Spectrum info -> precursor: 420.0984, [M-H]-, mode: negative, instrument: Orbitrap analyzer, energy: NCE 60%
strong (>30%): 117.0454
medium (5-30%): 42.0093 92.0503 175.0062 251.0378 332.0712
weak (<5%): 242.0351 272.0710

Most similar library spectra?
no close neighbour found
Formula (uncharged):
C20H16ClN7O2
Give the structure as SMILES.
c1(-c2ccc(Cl)cc2)nc(N(C)CC(=O)O)ncc1-c1nnnn1-c1ccccc1
